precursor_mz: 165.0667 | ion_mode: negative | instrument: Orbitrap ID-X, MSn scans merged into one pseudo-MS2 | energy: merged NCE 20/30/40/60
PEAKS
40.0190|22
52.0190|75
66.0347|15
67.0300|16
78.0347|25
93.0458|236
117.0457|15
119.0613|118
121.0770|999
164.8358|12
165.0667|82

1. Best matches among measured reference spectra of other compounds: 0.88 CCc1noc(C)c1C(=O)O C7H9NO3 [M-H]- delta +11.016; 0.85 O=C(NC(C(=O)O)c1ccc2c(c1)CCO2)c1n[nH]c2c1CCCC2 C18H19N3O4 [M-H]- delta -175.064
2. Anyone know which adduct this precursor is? [M-H]-
3. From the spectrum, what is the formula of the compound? C8H10N2O2
4. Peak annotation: 121.0770 C7H9N2-; 119.0613 C7H7N2-; 93.0458 C5H5N2-
5. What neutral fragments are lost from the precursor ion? CO2 (carbon dioxide) to 121.0770, CH2O2 (formic acid (or H2O + CO)) to 119.0613
6. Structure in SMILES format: C1CCc2[nH]nc(C(=O)O)c2C1
7. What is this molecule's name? 4,5,6,7-Tetrahydro-1H-indazole-3-carboxylic acid
